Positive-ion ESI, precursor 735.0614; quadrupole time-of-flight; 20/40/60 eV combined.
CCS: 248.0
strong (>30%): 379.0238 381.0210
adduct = [2M+Na]+
neutral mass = 356.0346
formula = C13H13ClN4O4S
